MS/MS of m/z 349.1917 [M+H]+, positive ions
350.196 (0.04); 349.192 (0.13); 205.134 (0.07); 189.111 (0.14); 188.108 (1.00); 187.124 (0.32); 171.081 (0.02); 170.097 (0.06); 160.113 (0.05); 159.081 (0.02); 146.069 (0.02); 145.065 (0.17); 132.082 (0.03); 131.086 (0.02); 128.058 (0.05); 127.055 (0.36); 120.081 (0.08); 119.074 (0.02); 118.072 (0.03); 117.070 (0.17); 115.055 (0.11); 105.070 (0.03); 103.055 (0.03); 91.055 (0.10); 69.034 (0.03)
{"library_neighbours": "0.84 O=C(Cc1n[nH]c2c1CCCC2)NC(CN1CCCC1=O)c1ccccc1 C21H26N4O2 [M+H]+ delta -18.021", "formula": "C22H24N2O2", "smiles": "O=C(NC(CN1CCCC1=O)c1ccccc1)C1CC1c1ccccc1", "instrument": "Bruker timsTOF Pro 2", "collision_energy": "stepped 20/40/60 eV", "ccs": "192.4"}
